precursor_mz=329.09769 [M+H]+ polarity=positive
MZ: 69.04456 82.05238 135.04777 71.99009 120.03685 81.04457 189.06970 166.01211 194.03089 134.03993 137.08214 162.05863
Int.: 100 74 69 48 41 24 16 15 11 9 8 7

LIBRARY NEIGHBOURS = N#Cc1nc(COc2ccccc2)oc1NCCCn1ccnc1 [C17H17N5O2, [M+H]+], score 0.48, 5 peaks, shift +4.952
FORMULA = C15H13FN6S
PRECURSOR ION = C15H14FN6S+
SMILES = c1cncn1CCNc1nn2cc(-c3ccc(F)cc3)nc2s1
INSTRUMENT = Orbitrap ID-X
COLLISION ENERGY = NCE 60%
